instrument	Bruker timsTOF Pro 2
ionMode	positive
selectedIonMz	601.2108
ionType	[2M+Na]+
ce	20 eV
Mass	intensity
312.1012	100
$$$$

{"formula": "C16H16FNO3"}
